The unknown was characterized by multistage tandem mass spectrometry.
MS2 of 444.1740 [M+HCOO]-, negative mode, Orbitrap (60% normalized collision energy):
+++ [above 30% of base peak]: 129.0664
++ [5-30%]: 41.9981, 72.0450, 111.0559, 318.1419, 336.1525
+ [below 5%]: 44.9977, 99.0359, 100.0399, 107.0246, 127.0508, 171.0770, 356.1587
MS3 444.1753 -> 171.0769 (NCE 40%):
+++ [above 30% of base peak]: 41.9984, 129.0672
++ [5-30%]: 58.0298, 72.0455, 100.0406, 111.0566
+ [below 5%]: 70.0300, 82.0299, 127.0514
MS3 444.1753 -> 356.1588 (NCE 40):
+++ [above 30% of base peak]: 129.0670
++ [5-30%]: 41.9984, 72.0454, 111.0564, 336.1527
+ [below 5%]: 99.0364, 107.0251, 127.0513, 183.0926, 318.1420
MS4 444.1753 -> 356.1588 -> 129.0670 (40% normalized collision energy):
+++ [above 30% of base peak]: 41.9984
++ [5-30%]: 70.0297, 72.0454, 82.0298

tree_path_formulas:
C20H25F3N3O5- -(C13H14F3NO2)-> C7H11N2O3-
C20H25F3N3O5- -(C3H4O3)-> C17H21F3N3O2- -(C12H12F3N)-> C5H9N2O2-
What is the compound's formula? C19H24F3N3O3
Q: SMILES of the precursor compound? C(F)(F)(F)CN1CC(NC(=O)C2CC(O)CN2C(C)=O)C(c2ccccc2)C1
